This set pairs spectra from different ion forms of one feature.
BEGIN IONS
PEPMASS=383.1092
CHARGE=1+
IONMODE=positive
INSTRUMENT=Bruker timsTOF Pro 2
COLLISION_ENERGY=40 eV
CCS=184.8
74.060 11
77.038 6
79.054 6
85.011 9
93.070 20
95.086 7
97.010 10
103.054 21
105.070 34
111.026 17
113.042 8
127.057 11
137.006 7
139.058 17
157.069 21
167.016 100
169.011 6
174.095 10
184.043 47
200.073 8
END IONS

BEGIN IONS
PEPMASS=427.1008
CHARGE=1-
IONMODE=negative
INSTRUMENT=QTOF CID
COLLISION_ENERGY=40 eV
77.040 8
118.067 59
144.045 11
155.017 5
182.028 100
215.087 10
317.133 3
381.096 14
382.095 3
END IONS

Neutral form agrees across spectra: 382.1019 from 383.1092 as [M+H]+, 382.1026 from 427.1008 as [M+HCOO]-.
1. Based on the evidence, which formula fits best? C17H22N2O4S2
2. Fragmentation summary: from the [M+HCOO]- precursor, 381.096 C17H21N2O4S2-, 182.028 C8H8NO2S-, 144.045 C9H6NO-, 118.067 C8H8N-, 77.040 C6H5-
3. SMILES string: O=C(NC1CCOC2(CCSC2)C1)NC1CS(=O)(=O)c2ccccc21
